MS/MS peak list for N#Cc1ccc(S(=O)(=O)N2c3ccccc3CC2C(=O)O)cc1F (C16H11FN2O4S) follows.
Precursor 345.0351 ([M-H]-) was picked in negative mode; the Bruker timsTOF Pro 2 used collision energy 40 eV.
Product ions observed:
100.019/0.08 "C7H2N-"
116.051/0.05
120.026/1.00 "C7H3FN-"
136.021/0.35
183.988/0.08 "C7H3FNO2S-"
235.068/0.02
237.083/0.02
Collision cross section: 173.0
